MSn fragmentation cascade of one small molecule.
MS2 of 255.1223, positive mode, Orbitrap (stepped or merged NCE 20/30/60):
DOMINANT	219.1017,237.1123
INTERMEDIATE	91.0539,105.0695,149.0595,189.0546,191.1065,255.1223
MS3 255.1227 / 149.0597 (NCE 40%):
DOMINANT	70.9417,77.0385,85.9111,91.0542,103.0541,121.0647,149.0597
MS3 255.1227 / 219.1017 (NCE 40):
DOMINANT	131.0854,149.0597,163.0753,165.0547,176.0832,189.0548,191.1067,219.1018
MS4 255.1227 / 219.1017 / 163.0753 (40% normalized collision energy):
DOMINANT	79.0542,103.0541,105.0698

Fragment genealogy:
C13H19O5+, minus C4H10O3 gives C9H9O2+
C13H19O5+, minus H4O2 gives C13H15O3+, minus C3H4O gives C10H11O2+
Q: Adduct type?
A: [M+H]+
Q: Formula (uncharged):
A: C13H18O5
Q: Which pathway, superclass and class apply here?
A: Polyketides > Phloroglucinols
Q: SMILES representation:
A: CCCC(=O)c1c(OC)cc(O)c(CCO)c1O
Q: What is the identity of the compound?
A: Phomalone
